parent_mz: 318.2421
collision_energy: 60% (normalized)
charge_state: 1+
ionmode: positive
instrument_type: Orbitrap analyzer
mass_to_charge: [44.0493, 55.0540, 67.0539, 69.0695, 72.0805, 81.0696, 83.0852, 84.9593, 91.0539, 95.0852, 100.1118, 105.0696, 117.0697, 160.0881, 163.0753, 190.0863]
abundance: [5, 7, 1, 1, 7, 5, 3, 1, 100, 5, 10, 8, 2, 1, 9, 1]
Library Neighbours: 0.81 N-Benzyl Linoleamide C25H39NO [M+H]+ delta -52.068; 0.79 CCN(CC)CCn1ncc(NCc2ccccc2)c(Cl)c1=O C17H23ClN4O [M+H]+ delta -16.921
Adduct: [M+H]+
Candidate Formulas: C15H32ClN5 (+0.6 ppm), C20H31NO2 (-2.1 ppm), C13H28FN7O (+2.8 ppm), C13H31N7S (-4.2 ppm)
Formula: C20H31NO2
Precursor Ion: C20H32NO2+
Fragments: 163.0753 C10H11O2+, 100.1118 C6H14N+, 91.0539 C7H7+
Class: Benzenoids / Benzene and substituted derivatives
Groups: ester, tertiary amine, benzene ring
Name: drofenine
Smiles: CCN(CC)CCOC(=O)C(c1ccccc1)C1CCCCC1
